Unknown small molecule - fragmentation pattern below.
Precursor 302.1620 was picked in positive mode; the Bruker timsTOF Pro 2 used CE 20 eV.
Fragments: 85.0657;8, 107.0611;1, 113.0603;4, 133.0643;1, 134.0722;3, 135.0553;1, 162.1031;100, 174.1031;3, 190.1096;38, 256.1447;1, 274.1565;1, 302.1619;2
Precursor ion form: [M+H]+
Give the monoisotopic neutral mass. 301.1539
Which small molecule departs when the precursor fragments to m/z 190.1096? C6H8O2
What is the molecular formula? C15H19N5O2
Proposed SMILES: CCc1nnnn1-c1ccccc1NC(=O)C1CCCOC1
